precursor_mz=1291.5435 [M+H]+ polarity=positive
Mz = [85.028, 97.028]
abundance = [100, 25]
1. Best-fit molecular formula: C56H90O33
2. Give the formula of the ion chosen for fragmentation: C56H91O33+
3. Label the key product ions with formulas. 97.028 C5H5O2+; 85.028 C4H5O2+
4. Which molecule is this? Rebaudioside m
5. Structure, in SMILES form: C=C1CC23CCC4C(C)(C(=O)OC5OC(CO)C(O)C(OC6OC(CO)C(O)C(O)C6O)C5OC5OC(CO)C(O)C(O)C5O)CCCC4(C)C2CCC1(OC1OC(CO)C(O)C(OC2OC(CO)C(O)C(O)C2O)C1OC1OC(CO)C(O)C(O)C1O)C3
6. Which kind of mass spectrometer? Orbitrap ID-X
7. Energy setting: NCE 60
